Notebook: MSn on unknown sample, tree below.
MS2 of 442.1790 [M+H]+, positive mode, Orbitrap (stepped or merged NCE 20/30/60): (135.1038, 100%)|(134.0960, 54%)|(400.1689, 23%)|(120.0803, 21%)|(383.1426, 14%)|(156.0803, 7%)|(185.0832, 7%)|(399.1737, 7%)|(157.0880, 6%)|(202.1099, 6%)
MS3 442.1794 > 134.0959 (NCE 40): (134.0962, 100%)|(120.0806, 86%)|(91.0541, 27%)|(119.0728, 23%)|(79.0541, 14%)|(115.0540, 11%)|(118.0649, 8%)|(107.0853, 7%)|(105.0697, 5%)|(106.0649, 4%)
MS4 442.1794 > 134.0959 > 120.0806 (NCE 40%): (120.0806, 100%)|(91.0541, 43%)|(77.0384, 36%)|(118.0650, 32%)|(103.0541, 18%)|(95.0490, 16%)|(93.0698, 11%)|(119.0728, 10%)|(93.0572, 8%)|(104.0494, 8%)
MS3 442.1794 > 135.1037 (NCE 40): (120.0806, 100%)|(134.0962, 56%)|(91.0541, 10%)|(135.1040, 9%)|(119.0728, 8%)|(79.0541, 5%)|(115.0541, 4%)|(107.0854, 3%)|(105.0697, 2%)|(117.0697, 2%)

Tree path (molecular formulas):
C23H28N3O4S+ -(C14H16N2O4S)-> C9H12N+ -(CH2)-> C8H10N+
C23H28N3O4S+ -(C14H15N2O4S)-> C9H13N+
What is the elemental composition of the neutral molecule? C23H27N3O4S. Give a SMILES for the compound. CCc1noc(NC(C)=O)c1-c1ccc(C)c(S(=O)(=O)Nc2c(C)cc(C)cc2C)c1. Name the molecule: N-(3-ETHYL-4-{4-METHYL-3-[(2,4,6-TRIMETHYLPHENYL)SULFAMOYL]PHENYL}-1,2-OXAZOL-5-YL)ACETAMIDE.
